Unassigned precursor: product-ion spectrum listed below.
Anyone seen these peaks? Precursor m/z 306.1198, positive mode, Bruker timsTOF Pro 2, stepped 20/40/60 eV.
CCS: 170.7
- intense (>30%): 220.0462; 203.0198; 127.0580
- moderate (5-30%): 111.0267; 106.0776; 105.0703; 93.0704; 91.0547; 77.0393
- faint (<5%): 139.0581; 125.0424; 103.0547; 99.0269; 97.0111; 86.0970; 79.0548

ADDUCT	[M+H]+
FORMULA	C13H23NO3S2
SMILES	CC(C)C(CO)NS(=O)(=O)c1ccc(C(C)(C)C)s1
